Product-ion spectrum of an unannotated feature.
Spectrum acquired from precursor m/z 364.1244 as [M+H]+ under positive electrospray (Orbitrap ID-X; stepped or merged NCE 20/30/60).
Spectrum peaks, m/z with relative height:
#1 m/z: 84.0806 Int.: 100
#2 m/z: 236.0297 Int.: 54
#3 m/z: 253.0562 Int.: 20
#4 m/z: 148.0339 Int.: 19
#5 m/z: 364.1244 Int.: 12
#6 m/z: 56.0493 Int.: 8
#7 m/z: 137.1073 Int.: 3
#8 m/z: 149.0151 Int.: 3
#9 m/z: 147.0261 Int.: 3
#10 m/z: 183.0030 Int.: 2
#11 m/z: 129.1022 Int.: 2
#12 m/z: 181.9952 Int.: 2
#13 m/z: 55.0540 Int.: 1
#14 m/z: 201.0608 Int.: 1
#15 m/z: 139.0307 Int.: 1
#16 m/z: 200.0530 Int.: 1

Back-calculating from [M+H]+, 364.1244 - 1.0073 yields a neutral mass of 363.1171 Da.
formula_candidates=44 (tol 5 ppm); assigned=C18H22ClN3OS; error=-0.2 ppm; rdbe=9
Assigned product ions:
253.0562 C12H14ClN2S+, loss of C6H9NO
236.0297 C12H11ClNS+, loss of C6H12N2O
137.1073 C8H13N2+, loss of C10H10ClNOS
84.0806 C5H10N+, loss of C13H13ClN2OS; tetrahydropyridinium (piperidine type)
56.0493 C3H6N+, loss of C15H17ClN2OS
This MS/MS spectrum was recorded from Cc1sc(C(C)NC(=O)C2CCCCN2)nc1-c1ccc(Cl)cc1, which has the formula C18H22ClN3OS.
